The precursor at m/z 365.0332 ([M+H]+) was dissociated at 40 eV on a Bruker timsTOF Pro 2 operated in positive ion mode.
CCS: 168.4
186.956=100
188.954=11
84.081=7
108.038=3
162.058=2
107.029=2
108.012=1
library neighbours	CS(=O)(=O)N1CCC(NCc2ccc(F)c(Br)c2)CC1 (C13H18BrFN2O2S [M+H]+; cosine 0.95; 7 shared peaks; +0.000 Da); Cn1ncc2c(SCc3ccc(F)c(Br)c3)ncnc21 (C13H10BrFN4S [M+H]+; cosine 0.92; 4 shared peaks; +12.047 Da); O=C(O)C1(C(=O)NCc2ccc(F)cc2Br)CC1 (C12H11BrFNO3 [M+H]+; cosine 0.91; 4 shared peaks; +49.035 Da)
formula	C13H18BrFN2O2S
smiles	CS(=O)(=O)N1CCC(NCc2ccc(F)cc2Br)CC1
name	N-[(2-bromo-4-fluorophenyl)methyl]-1-methanesulfonylpiperidin-4-amine
